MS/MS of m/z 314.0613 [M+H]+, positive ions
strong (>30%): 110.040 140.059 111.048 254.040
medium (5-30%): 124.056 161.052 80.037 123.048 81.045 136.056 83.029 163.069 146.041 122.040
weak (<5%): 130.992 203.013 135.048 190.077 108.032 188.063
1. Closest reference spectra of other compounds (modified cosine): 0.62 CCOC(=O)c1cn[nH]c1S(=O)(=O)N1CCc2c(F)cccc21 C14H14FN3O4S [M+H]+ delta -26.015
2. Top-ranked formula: C12H12FN3O4S
3. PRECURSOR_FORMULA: C12H13FN3O4S+
4. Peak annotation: 254.040 C10H9FN3O2S+, 203.013 C6H7N2O4S+, 110.040 C6H5FN+, 81.045 C4H5N2+, 80.037 C4H4N2+
5. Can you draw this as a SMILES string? Fc1ccc(NS(=O)(=O)c2cnn(CC(=O)OC)c2)cc1
6. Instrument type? Bruker timsTOF Pro 2
7. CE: 40 eV
8. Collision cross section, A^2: 170.0
